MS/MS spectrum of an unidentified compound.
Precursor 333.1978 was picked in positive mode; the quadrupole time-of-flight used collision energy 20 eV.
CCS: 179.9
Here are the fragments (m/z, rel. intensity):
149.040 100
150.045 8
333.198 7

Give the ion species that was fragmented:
[M+H]+
Top-ranked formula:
C19H25FN2O2
Known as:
1-(3-ethyl-4-{[(5-fluoro-1-benzofuran-2-yl)methyl]amino}piperidin-1-yl)propan-1-one
In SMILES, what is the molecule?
CCC(=O)N1CCC(NCc2cc3cc(F)ccc3o2)C(CC)C1
